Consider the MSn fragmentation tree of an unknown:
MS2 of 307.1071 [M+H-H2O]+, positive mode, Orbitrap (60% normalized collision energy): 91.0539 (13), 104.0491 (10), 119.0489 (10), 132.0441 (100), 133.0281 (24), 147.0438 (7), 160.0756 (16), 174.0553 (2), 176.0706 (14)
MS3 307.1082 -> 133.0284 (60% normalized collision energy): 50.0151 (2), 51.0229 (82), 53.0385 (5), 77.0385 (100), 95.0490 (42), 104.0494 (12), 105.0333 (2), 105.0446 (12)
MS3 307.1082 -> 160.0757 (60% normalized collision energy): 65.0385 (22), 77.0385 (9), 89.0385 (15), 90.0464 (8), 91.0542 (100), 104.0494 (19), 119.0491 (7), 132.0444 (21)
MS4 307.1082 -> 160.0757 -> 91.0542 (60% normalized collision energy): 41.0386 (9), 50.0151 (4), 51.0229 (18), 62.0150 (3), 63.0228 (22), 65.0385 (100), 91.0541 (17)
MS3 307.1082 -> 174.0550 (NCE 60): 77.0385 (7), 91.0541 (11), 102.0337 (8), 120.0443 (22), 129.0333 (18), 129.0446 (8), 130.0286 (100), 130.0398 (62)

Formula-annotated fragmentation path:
C18H15N2O3+ -(C10H10N2O)-> C8H5O2+
C18H15N2O3+ -(C8H5NO2)-> C10H10NO+ -(C3H3NO)-> C7H7+
C18H15N2O3+ -(C8H7NO)-> C10H8NO2+
{"formula": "C18H16N2O4", "smiles": "O=C1c2ccccc2C(O)N1CCN1C(=O)c2ccccc2C1O"}
